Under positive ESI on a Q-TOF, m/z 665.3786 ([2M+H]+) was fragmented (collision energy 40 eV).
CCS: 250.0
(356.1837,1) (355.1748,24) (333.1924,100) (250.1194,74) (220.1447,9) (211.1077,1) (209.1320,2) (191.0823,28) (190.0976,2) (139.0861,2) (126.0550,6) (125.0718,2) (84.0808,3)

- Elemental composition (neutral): C17H24N4O3
- MS2 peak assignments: 333.1924 C17H25N4O3+; 220.1447 C12H18N3O+; 191.0823 C10H11N2O2+; 126.0550 C6H8NO2+; 84.0808 C5H10N+
- Class-specific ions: 84.0808 = tetrahydropyridinium (piperidine type)
- Predicted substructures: amide, piperidine
- Inferred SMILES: CC(=O)N1CC(C(=O)N2CCCCC2c2nnc(C3CCC3)o2)C1
